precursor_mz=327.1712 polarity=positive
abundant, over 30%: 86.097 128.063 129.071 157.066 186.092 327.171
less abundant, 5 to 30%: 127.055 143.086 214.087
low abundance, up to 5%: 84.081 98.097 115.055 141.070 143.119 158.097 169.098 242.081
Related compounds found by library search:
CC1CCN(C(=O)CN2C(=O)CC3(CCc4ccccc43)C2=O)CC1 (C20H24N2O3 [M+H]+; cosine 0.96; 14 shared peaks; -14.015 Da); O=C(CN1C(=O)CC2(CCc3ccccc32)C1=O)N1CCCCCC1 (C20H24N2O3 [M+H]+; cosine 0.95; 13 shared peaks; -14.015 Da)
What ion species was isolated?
[M+H]+
Which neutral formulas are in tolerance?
C12H28ClN4O2P (+0.3 ppm), C19H22N2O3 (+2.7 ppm), C15H26F3O2P (+5.1 ppm), C12H27N2O6P (+10.0 ppm); 40 CHNOPSFCl formulas within 10 ppm
Formula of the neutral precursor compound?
C19H22N2O3
Structure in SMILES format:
O=C(CN1C(=O)CC2(CCc3ccccc32)C1=O)N1CCCCC1
MS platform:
Bruker timsTOF Pro 2
Energy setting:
stepped 20/40/60 eV
CCS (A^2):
176.3
